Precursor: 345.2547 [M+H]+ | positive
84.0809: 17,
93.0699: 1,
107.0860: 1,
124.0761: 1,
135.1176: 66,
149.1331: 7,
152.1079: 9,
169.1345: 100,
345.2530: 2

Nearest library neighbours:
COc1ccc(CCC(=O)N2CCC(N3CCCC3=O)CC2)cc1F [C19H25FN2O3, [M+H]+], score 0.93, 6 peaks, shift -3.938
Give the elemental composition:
C21H32N2O2
Peak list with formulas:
169.1345 C9H17N2O+, 135.1176 C10H15+, 84.0809 C5H10N+
Which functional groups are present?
amide; lactam; piperidine
Tentative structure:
N1(C2CCN(C(=O)CC34CC5CC(CC(C5)C3)C4)CC2)CCCC1=O
Putative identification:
1-{1-[2-(adamantan-1-yl)acetyl]piperidin-4-yl}pyrrolidin-2-one
MS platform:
Bruker timsTOF Pro 2
Which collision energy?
40 eV
CCS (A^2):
186.3
